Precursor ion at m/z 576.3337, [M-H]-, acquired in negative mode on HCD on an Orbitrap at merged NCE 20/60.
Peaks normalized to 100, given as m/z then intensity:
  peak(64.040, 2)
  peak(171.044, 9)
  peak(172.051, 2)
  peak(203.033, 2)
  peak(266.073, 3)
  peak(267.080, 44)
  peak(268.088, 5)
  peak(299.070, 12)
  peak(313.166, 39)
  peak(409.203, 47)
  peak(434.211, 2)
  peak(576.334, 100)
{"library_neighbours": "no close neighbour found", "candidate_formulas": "C28H53ClFN5S2 (-0.9 ppm), C33H44FN5O3 (-3.2 ppm), C25H53FNO10P (+3.2 ppm), C29H56NO4PS2 (+3.7 ppm); 106 CHNOPSFCl formulas within 5 ppm", "formula": "C33H44FN5O3", "precursor_ion": "C33H43FN5O3-", "fragments": "409.203 C26H25N4O-; 313.166 C17H21N4O2-", "class": "Benzoic acids and derivatives", "smiles": "CC(C)NC(=O)C1CCC(n2c(NC(=O)c3ccc(F)cc3)nc3ccc(CN4CCC(C(C)(C)O)CC4)cc32)CC1", "name": "Belizatinib"}
